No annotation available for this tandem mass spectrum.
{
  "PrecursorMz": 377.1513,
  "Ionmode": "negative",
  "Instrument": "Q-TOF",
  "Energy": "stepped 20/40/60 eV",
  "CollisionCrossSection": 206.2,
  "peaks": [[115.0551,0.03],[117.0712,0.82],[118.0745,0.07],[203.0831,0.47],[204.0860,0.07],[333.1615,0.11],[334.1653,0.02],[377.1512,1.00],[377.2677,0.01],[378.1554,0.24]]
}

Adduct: [M-H]-
Neutral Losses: CO2 (carbon dioxide) to 333.1615
Formula: C22H22N2O4
Smiles: C1C(C(=O)O)C(c2ccccc2)CN1C(=O)c1ccc(N2CCCC2=O)cc1
